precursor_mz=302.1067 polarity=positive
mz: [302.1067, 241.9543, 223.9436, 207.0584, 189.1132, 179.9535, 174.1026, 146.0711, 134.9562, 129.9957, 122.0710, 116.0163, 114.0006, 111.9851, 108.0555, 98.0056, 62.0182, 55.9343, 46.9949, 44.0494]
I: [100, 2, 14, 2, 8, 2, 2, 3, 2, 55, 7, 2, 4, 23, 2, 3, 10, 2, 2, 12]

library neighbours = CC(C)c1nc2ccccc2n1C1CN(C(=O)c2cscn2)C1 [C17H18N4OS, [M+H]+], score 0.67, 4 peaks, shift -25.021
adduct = [M+H]+
formula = C14H15N5OS
fragments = 189.1132 C10H13N4+, 111.9851 C4H2NOS+, 44.0494 C2H6N+
smiles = O=C(c1cscn1)N1CC2CN(c3cnccn3)CC2C1
instrument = Orbitrap ID-X
collision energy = NCE 20/45/60 merged
